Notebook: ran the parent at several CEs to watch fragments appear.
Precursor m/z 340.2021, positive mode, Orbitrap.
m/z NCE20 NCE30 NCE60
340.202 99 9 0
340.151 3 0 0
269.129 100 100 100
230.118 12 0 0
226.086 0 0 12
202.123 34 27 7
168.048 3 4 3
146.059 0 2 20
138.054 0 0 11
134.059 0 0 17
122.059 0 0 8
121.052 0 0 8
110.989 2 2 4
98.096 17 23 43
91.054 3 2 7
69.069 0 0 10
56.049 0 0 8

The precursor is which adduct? [M+H]+
For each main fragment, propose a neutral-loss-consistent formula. 269.129 C16H17N2O2+; 226.086 C14H12NO2+; 146.059 C9H8NO+; 138.054 C7H8NO2+; 134.059 C8H8NO+; 98.096 C6H12N+; 69.069 C5H9+
Which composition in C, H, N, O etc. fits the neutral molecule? C20H25N3O2
Annotation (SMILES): CCc1ccc(NC(=O)c2ccc(=O)n(CCN3CCCC3)c2)cc1
Proposed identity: N-(4-ETHYLPHENYL)-6-OXO-1-[2-(PYRROLIDIN-1-YL)ETHYL]-1,6-DIHYDROPYRIDINE-3-CARBOXAMIDE
